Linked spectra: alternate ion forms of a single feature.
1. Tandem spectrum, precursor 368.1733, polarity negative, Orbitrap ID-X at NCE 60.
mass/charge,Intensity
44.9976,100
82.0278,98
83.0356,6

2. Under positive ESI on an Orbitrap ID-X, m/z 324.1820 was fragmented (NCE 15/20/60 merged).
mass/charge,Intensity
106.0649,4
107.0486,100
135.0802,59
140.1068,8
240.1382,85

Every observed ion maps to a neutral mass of 323.1751 from 368.1733 as [M+HCOO]-, 323.1747 from 324.1820 as [M+H]+.
{"formula": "C18H21N5O", "fragments": "from the [M+H]+ precursor, 240.1382 C16H18NO+; 135.0802 C9H11O+; 107.0486 C7H7O+; 106.0649 C7H8N+", "smiles": "CCOc1ccc(CNc2ccc(CNc3ncn[nH]3)cc2)cc1", "name": "N-{4-[(4-ethoxybenzyl)amino]benzyl}-1H-1,2,4-triazol-5-amine"}
